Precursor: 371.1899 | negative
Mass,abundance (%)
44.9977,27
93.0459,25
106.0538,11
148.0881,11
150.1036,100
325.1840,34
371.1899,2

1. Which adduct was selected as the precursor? [M+HCOO]-
2. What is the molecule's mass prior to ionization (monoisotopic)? 326.1918
3. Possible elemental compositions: C16H24F2N4O (-0.4 ppm), C18H30O3S (+0.4 ppm), C16H32F2S2 (+1.1 ppm), C15H28F2O5 (+3.7 ppm); 14 CHNOPSFCl formulas within 5 ppm
4. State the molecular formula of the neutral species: C16H24F2N4O
5. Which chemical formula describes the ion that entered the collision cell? C17H25F2N4O3-
6. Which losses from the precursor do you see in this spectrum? CH2O2 (formic acid from the adduct) to 325.1840
7. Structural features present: urea, piperidine, imidazole
8. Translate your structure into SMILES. O=C(NCC1CCCCC1(F)F)N1CCC(c2cnc[nH]2)CC1
9. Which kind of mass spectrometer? Orbitrap ID-X, MSn scans merged into one pseudo-MS2
10. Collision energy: stepped or merged NCE 15/20/40/60
